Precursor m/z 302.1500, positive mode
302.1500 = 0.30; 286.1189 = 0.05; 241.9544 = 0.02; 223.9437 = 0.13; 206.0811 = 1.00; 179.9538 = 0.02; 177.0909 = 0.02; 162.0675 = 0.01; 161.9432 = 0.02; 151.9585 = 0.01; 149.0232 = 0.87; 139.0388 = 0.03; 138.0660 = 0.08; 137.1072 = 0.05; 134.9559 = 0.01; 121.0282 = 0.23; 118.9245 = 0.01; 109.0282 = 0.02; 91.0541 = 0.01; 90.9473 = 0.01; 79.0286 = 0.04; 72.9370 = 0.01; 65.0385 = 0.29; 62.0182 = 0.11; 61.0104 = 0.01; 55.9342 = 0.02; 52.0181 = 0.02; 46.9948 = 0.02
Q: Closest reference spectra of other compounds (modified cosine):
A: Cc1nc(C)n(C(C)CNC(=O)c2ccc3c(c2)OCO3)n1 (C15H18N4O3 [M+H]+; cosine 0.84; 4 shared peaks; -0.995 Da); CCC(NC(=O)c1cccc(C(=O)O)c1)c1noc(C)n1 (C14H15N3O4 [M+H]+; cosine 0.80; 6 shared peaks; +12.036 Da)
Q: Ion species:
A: [M+H]+
Q: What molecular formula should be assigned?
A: C16H19N3O3
Q: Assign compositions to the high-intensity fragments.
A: 206.0811 C11H12NO3+, 149.0232 C8H5O3+, 65.0385 C5H5+
Q: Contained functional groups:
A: amide, benzene ring, pyrazole
Q: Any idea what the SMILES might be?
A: Cc1cc(C)n(CC(C)NC(=O)c2ccc3c(c2)OCO3)n1
Q: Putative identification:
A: N-[2-(3,5-dimethyl-1H-pyrazol-1-yl)-1-methylethyl]-1,3-benzodioxole-5-carboxamide
Q: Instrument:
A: Orbitrap ID-X, MSn scans merged into one pseudo-MS2
Q: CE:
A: stepped or merged NCE 20/30/40/45/60
